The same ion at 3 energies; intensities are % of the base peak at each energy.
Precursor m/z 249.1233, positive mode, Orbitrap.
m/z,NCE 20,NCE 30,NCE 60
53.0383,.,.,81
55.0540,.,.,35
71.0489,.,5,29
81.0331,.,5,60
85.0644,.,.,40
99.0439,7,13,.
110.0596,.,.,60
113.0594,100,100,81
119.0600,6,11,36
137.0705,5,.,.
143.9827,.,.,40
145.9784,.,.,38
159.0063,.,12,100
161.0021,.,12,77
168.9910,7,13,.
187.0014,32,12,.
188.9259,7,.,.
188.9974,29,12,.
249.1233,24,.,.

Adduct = [M+H-H2O]+
Fragments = 119.0600 C7H7N2+; 113.0594 C6H9O2+; 110.0596 C6H8NO+; 99.0439 C5H7O2+; 85.0644 C5H9O+; 81.0331 C5H5O+; 71.0489 C4H7O+; 55.0540 C4H7+
Formula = C13H18N2O4
Smiles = COCC(C)(CC(=O)O)NC(=O)c1cccc(C)n1
